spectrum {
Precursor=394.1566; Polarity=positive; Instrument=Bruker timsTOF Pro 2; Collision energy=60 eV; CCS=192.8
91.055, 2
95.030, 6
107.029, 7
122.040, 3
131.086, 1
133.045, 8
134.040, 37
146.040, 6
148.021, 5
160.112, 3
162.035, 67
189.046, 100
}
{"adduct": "[M+H]+", "formula": "C22H20FN3O3", "smiles": "O=C(c1c[nH]nc1-c1ccc(F)cc1)N1CCC(C(=O)O)(c2ccccc2)CC1"}
